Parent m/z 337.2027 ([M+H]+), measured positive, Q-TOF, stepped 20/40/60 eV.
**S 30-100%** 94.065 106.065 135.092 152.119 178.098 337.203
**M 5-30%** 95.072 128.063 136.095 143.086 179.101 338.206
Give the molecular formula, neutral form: C20H24N4O
Substructure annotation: urea; benzene ring; pyridine
In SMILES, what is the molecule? c1ccc(CNC(=O)NCC2C3Cc4ccccc4C23)nc1N(C)C
Identity: 3-({1H,1aH,6H,6aH-cyclopropa[a]inden-1-yl}methyl)-1-{[6-(dimethylamino)pyridin-2-yl]methyl}urea
